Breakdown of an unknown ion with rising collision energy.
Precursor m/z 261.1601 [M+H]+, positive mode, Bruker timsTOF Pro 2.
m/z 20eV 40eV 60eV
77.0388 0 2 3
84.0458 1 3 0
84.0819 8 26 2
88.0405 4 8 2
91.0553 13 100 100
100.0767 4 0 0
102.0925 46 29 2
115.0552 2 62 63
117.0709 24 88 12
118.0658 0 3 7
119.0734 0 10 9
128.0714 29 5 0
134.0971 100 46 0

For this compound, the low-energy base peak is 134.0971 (C9H12N+) and the high-energy base peak is 91.0553 (C7H7+).
{"fragments": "134.0971 C9H12N+, 128.0714 C6H10NO2+, 117.0709 C9H9+, 115.0552 C9H7+, 102.0925 C5H12NO+, 91.0553 C7H7+, 84.0819 C5H10N+", "formula": "C15H20N2O2", "smiles": "O=C(NC1CC1c1ccccc1)N(CCO)C1CC1", "name": "3-cyclopropyl-3-(2-hydroxyethyl)-1-(2-phenylcyclopropyl)urea"}
